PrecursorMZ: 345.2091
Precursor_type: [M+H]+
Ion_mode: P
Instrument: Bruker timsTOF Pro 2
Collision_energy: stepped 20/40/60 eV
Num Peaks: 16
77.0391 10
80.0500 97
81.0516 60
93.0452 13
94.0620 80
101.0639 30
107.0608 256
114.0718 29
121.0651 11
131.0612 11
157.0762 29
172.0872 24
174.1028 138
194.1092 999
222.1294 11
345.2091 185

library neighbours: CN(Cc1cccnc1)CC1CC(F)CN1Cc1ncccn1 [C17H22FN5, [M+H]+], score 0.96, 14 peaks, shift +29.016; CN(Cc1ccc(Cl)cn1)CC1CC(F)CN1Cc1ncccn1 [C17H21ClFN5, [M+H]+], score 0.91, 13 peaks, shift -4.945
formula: C19H25FN4O
precursor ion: C19H26FN4O+
rdbe: 9
smiles: CN(Cc1ccc(CO)cc1)CC1CC(F)CN1Cc1ncccn1
